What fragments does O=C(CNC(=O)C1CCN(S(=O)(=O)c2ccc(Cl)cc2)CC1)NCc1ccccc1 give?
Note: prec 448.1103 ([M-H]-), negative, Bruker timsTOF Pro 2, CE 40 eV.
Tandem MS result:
# big peaks, >30%
174.961 / 189.973
# mid-size peaks, 5-30%
110.998 / 126.011 / 163.089 / 190.983
# small peaks, <5%
448.117
Collision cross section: 196.8
